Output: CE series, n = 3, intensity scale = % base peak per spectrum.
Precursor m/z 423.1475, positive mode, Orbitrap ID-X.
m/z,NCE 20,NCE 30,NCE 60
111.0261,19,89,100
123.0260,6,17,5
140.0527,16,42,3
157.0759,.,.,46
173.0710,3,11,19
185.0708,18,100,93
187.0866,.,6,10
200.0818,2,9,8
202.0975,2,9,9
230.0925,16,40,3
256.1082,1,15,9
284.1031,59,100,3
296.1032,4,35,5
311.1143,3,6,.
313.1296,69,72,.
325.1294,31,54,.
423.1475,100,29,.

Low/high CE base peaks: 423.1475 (C22H23N4O3S+) / 111.0261 (C6H7S+).
How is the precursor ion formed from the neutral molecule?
[M+H]+
State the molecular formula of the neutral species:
C22H22N4O3S
In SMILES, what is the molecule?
O=C1CC(C(=O)N2CCc3nc4ccccn4c(=O)c3C2)CN1CCc1cccs1
